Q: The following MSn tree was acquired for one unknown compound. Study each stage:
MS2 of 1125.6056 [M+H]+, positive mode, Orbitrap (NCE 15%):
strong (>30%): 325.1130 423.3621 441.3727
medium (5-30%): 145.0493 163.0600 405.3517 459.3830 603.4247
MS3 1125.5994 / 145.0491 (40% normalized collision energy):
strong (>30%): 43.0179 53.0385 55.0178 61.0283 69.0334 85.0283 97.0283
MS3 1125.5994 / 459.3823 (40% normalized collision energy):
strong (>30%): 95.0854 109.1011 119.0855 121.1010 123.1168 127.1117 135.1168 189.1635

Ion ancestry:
C54H93O24+, minus C48H84O20 gives C6H9O4+
{"formula": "C54H92O24", "class": "Lipids and lipid-like molecules > Steroids and steroid derivatives", "np_class": "Terpenoids > Triterpenoids > Cucurbitane triterpenoids", "smiles": "CC(CCC(OC1OC(COC2OC(CO)C(O)C(O)C2O)C(O)C(O)C1OC1OC(CO)C(O)C(O)C1O)C(C)(C)O)C1CCC2(C)C3CC=C4C(CCC(OC5OC(CO)C(O)C(O)C5O)C4(C)C)C3(C)C(O)CC12C", "name": "Siamenoside I", "reported_from": "Siraitia siamensis, Siraitia grosvenorii"}
